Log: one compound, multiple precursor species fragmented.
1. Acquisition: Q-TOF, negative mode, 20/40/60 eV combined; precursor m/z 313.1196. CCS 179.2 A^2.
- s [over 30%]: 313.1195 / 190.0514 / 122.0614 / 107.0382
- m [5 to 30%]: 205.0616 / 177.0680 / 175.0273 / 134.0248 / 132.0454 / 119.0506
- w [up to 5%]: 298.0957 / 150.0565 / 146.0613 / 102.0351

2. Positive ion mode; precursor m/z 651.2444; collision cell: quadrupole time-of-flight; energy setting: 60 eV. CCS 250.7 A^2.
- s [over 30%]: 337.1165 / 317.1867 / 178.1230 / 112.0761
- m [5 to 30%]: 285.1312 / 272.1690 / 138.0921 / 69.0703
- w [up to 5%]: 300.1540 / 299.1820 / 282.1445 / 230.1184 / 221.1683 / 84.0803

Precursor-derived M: 314.1269 from 313.1196 as [M-H]-; 314.1276 from 651.2444 as [2M+Na]+.
1. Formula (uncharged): C17H18N2O4
2. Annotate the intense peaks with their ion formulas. from the [2M+Na]+ precursor, 337.1165 C17H18N2NaO4+; 138.0921 C8H12NO+
3. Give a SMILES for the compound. COc1cccc(NC(=O)CNC(=O)c2ccccc2OC)c1
